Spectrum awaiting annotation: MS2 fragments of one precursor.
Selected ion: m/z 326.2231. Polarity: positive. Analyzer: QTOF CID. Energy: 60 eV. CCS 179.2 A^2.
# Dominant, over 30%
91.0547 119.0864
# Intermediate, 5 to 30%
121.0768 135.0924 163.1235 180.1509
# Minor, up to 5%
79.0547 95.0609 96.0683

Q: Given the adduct [M+H]+, what is the neutral mass? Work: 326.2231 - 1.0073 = 325.2158 Da.
16 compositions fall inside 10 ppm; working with C20H27N3O (+1.3 ppm; RDBE 9).
Explained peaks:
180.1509 C10H18N3+, loss of C10H10O
163.1235 C10H15N2+, loss of C10H13NO
135.0924 C8H11N2+, loss of C12H17NO
121.0768 C7H9N2+, loss of C13H19NO
119.0864 C9H11+, loss of C11H17N3O
Interpreted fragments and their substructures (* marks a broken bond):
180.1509 *N1CCCC(Cc2nccn2C)C1
163.1235 *CCCC(C*)Cc1nccn1C
119.0864 *C(C)(C)c1ccccc1
The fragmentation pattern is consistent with Cn1ccnc1CC1CCCN(C(=O)C(C)(C)c2ccccc2)C1, formula C20H27N3O.
